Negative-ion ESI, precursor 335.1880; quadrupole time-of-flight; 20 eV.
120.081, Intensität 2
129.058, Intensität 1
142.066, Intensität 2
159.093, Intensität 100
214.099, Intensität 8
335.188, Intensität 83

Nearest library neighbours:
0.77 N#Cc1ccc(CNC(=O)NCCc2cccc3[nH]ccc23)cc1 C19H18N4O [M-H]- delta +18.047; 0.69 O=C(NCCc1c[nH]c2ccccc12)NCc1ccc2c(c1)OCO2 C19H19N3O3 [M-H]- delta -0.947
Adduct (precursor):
[M-H]-
Write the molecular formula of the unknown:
C20H24N4O
Give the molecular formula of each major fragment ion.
214.099 C12H12N3O-; 159.093 C10H11N2-
RDB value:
11
Functional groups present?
urea, benzene ring, pyridine, indole
Give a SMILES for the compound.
CC(C)(CNC(=O)NCCc1cccc2[nH]ccc12)c1ccncc1
